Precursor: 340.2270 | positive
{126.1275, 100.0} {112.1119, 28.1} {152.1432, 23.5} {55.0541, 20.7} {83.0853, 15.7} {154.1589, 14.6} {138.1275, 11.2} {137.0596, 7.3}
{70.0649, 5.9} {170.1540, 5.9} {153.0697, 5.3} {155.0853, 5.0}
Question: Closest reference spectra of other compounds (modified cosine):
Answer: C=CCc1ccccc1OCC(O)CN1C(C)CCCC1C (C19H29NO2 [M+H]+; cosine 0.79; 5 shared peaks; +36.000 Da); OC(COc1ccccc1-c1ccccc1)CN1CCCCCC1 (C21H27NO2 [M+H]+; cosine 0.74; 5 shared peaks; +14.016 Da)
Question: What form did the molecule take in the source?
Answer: [M+H]+
Question: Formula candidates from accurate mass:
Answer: C22H29NO2 (-0.3 ppm), C13H31FN5O2P (-0.6 ppm), C14H31ClFN5O (-1.2 ppm), C17H32F3NS (-3.0 ppm); 12 CHNOPSFCl formulas within 5 ppm
Question: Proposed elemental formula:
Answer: C22H29NO2
Question: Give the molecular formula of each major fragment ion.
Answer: 154.1589 C10H20N+; 152.1432 C10H18N+; 138.1275 C9H16N+; 137.0596 C8H9O2+; 126.1275 C8H16N+; 112.1119 C7H14N+; 83.0853 C6H11+; 55.0541 C4H7+
Question: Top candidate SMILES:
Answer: CC1CC(C)CN(CC(O)COc2ccc(-c3ccccc3)cc2)C1
Question: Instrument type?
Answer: Orbitrap ID-X
Question: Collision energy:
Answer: NCE 60%
